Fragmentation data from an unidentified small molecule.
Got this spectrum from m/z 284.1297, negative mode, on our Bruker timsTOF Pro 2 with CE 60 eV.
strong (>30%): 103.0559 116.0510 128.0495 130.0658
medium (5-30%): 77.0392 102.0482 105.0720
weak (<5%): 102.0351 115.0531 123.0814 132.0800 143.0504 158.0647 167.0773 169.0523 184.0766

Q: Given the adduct [M-H]-, what is the neutral mass? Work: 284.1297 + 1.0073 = 285.1370 Da.
Candidates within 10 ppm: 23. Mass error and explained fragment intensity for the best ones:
C17H19NO3 +1.7 ppm, 97%
C14H20FNO4 -2.3 ppm, 96%
C7H17F2N7O3 +3.1 ppm, 96%
C15H16FN5 -7.0 ppm, 96%
C10H16FN7O2 +7.1 ppm, 99%
Fragment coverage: C17H19NO3 equals C10H16FN7O2. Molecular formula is C17H19NO3 (+1.7 ppm, RDBE 9).
Going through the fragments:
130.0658 C9H8N-, loss of C8H10O3
128.0495 C9H6N-, loss of C8H12O3
116.0510 C8H6N-, loss of C9H12O3
103.0559 C8H7-, loss of C9H11NO3
102.0482 C8H6-, loss of C9H12NO3
Matched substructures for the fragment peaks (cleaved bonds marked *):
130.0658 *c1cccc2c1CN(*)CC2
128.0495 *c1cccc2c1CN(*)CC2
Pretty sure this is O=C(O)c1cccc2c1CN(C(=O)C1CC=CCC1)CC2 - formula checks out as C17H19NO3.
